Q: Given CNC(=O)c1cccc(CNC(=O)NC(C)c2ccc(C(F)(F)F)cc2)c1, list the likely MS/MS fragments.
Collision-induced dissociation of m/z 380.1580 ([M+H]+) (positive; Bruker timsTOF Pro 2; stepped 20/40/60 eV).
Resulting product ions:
208.1089:24 191.0824:100 177.0666:12 173.0584:24 160.0401:19 153.0517:15 148.0764:12 133.0453:18
CCS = 177.6
